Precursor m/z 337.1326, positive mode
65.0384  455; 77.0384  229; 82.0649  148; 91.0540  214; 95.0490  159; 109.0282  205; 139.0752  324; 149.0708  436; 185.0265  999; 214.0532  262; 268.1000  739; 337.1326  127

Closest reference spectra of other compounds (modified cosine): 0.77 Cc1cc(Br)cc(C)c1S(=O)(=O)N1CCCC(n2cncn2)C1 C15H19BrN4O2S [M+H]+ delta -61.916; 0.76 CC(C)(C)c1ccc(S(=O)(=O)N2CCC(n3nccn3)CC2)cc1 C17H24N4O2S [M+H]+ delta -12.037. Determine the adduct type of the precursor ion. [M+H]+. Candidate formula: C15H20N4O3S. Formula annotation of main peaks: 268.1000 C13H18NO3S+, 214.0532 C9H12NO3S+, 185.0265 C8H9O3S+, 95.0490 C6H7O+, 91.0540 C7H7+, 82.0649 C5H8N+, 77.0384 C6H5+, 65.0384 C5H5+. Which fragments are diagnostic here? 77.0384 = phenyl. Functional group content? sulfonamide, benzene ring, piperidine. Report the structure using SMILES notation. CCOc1ccc(S(=O)(=O)N2CCC(n3ccnn3)CC2)cc1. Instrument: Orbitrap ID-X, MSn scans merged into one pseudo-MS2. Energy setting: stepped or merged NCE 20/30/40/60.
